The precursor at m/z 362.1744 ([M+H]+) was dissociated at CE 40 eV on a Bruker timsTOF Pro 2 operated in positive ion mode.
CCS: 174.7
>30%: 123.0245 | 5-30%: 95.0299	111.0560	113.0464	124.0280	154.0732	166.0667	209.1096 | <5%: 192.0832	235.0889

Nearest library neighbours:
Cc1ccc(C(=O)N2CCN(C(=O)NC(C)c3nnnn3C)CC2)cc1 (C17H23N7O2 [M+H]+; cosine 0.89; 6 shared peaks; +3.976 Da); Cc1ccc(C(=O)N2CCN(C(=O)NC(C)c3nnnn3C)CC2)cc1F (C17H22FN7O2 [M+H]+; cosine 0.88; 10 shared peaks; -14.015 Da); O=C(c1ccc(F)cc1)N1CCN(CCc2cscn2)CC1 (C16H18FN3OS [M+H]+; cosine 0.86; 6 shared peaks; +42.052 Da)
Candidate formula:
C16H20FN7O2
Q: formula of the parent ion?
C16H21FN7O2+
Annotated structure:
c1(C(C)NC(=O)N2CCN(C(=O)c3cccc(F)c3)CC2)nnnn1C
